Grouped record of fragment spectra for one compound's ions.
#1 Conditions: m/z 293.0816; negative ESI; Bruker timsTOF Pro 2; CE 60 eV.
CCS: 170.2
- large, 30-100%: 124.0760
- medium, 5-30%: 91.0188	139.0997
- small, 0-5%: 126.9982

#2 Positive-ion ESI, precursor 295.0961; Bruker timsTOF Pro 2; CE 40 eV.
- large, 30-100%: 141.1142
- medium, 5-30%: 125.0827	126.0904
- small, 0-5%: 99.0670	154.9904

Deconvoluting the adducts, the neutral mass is 294.0889 from 293.0816 as [M-H]-, 294.0888 from 295.0961 as [M+H]+.
Empirical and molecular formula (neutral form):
C13H15ClN4O2
Annotate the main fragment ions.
from the [M-H]- precursor, 139.0997 C6H11N4-, 91.0188 C6H3O-
Structure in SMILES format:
Cn1nc(C(C)C)nc1NC(=O)c1c(O)cccc1Cl
